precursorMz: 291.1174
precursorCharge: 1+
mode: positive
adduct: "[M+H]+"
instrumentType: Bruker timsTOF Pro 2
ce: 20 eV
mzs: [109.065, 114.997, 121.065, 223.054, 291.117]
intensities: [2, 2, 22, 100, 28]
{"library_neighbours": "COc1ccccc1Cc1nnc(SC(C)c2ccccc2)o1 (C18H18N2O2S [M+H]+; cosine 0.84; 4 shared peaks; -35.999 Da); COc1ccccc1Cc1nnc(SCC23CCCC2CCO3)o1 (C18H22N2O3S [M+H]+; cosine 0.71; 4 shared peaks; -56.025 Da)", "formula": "C15H18N2O2S", "smiles": "COc1ccccc1Cc1nnc(SC2CCCC2)o1"}
